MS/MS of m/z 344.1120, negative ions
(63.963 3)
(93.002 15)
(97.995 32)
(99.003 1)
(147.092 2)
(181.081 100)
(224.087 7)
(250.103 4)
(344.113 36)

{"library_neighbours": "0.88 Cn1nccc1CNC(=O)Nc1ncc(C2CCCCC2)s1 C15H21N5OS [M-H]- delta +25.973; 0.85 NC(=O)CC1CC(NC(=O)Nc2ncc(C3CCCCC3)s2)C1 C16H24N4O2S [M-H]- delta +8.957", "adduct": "[M-H]-", "candidate_formulas": "C14H23N3O3S2 (+3.5 ppm), C16H22Cl2FN3 (+5.2 ppm), C16H24ClNO3S (+7.9 ppm), C15H20FNO7 (-9.0 ppm); 68 CHNOPSFCl formulas within 10 ppm", "formula": "C14H23N3O3S2", "fragments": "181.081 C9H13N2S-, 97.995 C3H2N2S-, 93.002 C2H5O2S-", "groups": "sulfone, urea, thiazole", "smiles": "CCS(=O)(=O)CCNC(=O)Nc1ncc(C2CCCCC2)s1", "name": "1-(5-cyclohexyl-1,3-thiazol-2-yl)-3-[2-(ethanesulfonyl)ethyl]urea", "instrument": "Bruker timsTOF Pro 2", "collision_energy": "stepped 20/40/60 eV", "ccs": "187.1"}
